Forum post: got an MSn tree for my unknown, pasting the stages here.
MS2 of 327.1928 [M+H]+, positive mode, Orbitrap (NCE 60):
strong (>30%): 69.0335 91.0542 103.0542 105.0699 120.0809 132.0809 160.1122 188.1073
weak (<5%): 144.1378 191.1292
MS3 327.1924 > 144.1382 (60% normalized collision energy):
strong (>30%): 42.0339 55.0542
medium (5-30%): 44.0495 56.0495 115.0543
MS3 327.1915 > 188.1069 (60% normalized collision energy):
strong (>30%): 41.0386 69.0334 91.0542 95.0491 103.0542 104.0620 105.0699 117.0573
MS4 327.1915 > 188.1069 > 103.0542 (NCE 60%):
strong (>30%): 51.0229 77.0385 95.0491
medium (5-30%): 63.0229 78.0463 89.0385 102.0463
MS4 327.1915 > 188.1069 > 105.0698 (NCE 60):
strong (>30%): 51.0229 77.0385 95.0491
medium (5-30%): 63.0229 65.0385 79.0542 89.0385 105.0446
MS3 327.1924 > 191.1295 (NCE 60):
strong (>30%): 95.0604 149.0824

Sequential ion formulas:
C17H23N6O+ -(C5H9N5)-> C12H14NO+ -(C4H7NO)-> C8H7+
C17H23N6O+ -(C5H9N5)-> C12H14NO+ -(C4H5NO)-> C8H9+
1. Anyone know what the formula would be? C17H22N6O
2. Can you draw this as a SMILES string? c1cc(CN2CCCC2=O)ccc1Cn1nnnc1N(C)C1CC1
